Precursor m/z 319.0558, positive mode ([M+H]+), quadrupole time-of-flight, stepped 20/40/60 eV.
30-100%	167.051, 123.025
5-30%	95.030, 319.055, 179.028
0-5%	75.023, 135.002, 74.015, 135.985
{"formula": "C15H11FN2O3S", "smiles": "O=C(OCCn1cnc2ccsc2c1=O)c1ccc(F)cc1"}
